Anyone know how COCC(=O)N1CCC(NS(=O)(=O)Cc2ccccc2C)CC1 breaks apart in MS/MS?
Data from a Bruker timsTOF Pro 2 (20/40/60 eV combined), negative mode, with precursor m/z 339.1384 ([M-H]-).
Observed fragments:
[63.9624: 0.08 O2S-, 64.9702: 0.04 HO2S-, 88.0406: 0.13 C3H6NO2-, 115.0092: 0.03, 116.0716: 0.08 C5H10NO2-, 161.0385: 0.03 C5H9N2O2S-, 171.1138: 0.05 C8H15N2O2-, 216.0580: 0.06, 234.0677: 0.20 C8H14N2O4S-, 235.0759: 0.82 C8H15N2O4S-, 267.1177: 0.03 C13H19N2O2S-, 339.1391: 1.00 C16H23N2O4S-]
CCS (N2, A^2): 182.4
